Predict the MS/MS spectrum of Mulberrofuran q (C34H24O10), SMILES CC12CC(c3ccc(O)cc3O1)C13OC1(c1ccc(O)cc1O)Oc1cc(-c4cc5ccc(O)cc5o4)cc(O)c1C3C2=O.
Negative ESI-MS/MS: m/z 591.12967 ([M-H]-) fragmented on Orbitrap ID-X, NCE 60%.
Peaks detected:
mz,intensity,formula
481.09219,4,C28H17O8-
463.08158,4,C28H15O7-
373.07088,32,C22H13O6-
372.06297,14,C22H12O6-
359.05521,3,C21H11O6-
345.07611,3,C21H13O5-
344.06798,4,C21H12O5-
293.04452,21,C17H9O5-
241.04965,3,C14H9O4-
240.04184,3,C14H8O4-
136.01588,3,C7H4O3-
135.00798,4,C7H3O3-
109.02881,100,C6H5O2-
108.02094,3,C6H4O2-
67.01826,5,C4H3O-
65.03901,9,C5H5-
